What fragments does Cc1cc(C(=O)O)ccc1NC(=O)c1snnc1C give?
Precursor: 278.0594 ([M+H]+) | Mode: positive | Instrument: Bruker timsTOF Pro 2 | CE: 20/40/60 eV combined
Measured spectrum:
278.0597 : 72% "C12H12N3O3S+" / 206.0633 : 5% / 188.0699 : 6% / 188.0530 : 7% / 178.0499 : 20% "C9H8NO3+" / 173.0839 : 26% / 172.0756 : 6% / 144.0813 : 30% / 125.0425 : 6% / 101.0171 : 100% "C3H5N2S+" / 98.9903 : 4% / 91.0543 : 12% "C7H7+"
